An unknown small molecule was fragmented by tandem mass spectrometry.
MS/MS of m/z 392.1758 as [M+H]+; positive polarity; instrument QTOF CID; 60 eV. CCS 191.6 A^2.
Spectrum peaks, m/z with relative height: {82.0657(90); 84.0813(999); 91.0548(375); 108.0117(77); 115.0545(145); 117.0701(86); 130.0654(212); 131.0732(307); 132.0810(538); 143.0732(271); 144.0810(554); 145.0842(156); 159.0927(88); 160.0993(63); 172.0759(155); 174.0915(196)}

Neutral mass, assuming [M+H]+: 392.1758 - 1.0073 = 391.1685 Da.
Taking C18H25N5O3S from the 98 candidates at 10 ppm (+1.8 ppm error, RDBE 9).
Fragments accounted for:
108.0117 C2H6NO2S+, loss of C16H20N4O
91.0548 C7H7+, loss of C11H19N5O3S
84.0813 C5H10N+, loss of C13H16N4O3S; tetrahydropyridinium (piperidine type)
82.0657 C5H8N+, loss of C13H18N4O3S
Which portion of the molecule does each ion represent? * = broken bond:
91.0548 *c1ccc(C)cc1
84.0813 *C1CCN(*)CC1
82.0657 *C1CCN(*)CC1
The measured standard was N-(1-methanesulfonylpiperidin-4-yl)-N,5-dimethyl-1-(4-methylphenyl)-1H-1,2,3-triazole-4-carboxamide (C18H25N5O3S), SMILES C1CN(S(C)(=O)=O)CCC1N(C)C(=O)c1nnn(-c2ccc(C)cc2)c1C.
